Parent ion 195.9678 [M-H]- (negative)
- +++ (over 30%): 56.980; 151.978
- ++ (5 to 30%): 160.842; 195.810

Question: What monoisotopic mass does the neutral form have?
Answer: 196.9758
Question: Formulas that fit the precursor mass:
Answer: C8HF2NOS (+2.0 ppm), C5H2F3NO2S (-3.8 ppm), C4H5Cl2N3O2 (-4.1 ppm)
Question: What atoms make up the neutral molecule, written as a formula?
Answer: C5H2F3NO2S
Question: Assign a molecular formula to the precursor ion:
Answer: C5HF3NO2S-
Question: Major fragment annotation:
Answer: 151.978 C4HF3NS-
Question: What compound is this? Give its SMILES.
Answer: O=C(O)c1cc(C(F)(F)F)ns1
Question: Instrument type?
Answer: Orbitrap ID-X, MSn scans merged into one pseudo-MS2
Question: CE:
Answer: stepped or merged NCE 15/20/40/60
